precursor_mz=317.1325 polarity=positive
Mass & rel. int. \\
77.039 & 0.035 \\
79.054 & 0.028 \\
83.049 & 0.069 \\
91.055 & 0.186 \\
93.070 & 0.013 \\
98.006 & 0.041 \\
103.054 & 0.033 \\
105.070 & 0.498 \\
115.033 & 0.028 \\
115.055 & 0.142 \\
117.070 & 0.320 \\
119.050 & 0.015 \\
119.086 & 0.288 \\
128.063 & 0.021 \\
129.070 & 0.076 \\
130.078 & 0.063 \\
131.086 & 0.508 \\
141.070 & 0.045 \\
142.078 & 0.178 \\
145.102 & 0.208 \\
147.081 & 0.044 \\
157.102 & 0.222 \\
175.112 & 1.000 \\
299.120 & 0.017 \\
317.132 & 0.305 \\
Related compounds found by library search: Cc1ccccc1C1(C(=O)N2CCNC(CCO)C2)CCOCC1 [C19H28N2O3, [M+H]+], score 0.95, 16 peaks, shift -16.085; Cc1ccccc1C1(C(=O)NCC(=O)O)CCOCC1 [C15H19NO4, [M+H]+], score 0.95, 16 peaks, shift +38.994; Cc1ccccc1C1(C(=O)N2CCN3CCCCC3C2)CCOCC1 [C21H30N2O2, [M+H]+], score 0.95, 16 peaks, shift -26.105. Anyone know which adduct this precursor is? [M+H]+. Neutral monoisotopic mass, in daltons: 316.1245. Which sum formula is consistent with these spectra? C17H20N2O2S. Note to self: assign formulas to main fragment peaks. 175.112 C12H15O+; 157.102 C12H13+; 145.102 C11H13+; 131.086 C10H11+; 119.086 C9H11+; 117.070 C9H9+; 105.070 C8H9+; 91.055 C7H7+. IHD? 9. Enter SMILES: Cc1ccccc1C1(C(=O)NCc2nccs2)CCOCC1. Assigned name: 4-(2-methylphenyl)-N-[(1,3-thiazol-2-yl)methyl]oxane-4-carboxamide. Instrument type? Bruker timsTOF Pro 2. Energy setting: 20/40/60 eV combined. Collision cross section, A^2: 174.2.
